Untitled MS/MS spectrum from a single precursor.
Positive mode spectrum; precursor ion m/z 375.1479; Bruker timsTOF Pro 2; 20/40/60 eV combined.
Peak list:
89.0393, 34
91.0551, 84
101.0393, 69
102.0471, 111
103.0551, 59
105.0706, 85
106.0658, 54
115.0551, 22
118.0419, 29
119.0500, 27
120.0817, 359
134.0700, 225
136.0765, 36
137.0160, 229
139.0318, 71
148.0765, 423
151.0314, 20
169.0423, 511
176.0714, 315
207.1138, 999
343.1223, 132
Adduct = [M+H]+
Neutral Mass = 374.1397
Diagnostic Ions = 91.0551 = benzyl/tropylium
Formula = C20H23ClN2O3
Rdbe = 10
Smiles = COCC(c1ccc(Cl)cc1)N(C)C(=O)c1ccc(CNC(C)=O)cc1
